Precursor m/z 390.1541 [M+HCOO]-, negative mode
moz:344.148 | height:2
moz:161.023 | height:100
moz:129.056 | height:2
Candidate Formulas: C12H28NO8P (+1.9 ppm), C17H22F3NO3 (+2.1 ppm), C10H28ClN7S2 (+6.6 ppm), C14H26F3NO3S (-7.7 ppm), C9H24ClN7O5 (+9.1 ppm); 52 CHNOPSFCl formulas within 10 ppm
Formula: C17H22F3NO3
Fragments: 161.023 C7H4F3O-
Smiles: CCC(CNC(=O)C1CCOCC1)Oc1cccc(C(F)(F)F)c1
Instrument: Bruker timsTOF Pro 2
Collision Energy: stepped 20/40/60 eV
Ccs: 193.2
